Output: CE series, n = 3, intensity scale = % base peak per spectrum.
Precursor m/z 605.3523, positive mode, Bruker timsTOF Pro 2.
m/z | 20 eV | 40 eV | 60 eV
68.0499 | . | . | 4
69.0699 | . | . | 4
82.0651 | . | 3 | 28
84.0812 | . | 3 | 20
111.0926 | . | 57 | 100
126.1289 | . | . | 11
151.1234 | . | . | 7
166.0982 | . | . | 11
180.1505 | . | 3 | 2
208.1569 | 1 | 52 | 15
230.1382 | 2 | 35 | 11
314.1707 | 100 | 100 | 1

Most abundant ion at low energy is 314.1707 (C13H21N7NaO+); at high energy it is 111.0926 (C6H11N2+).
Question: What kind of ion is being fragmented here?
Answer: [2M+Na]+
Question: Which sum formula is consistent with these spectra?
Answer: C13H21N7O
Question: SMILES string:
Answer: CCCCn1nnnc1CN1CCCC1c1noc(C)n1
